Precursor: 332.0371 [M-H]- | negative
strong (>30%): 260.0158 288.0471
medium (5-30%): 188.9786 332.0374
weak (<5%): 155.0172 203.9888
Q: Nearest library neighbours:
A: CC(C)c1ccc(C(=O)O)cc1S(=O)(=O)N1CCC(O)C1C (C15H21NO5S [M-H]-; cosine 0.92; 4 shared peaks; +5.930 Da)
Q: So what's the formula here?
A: C13H16ClNO5S
Q: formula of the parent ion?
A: C13H15ClNO5S-
Q: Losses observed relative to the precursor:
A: CO2 (carbon dioxide) to 288.0471
Q: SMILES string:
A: Cc1c(Cl)cc(S(=O)(=O)N2CCC(O)C2C)cc1C(=O)O
Q: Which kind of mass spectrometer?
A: Bruker timsTOF Pro 2
Q: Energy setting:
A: 20 eV
Q: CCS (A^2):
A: 167.9
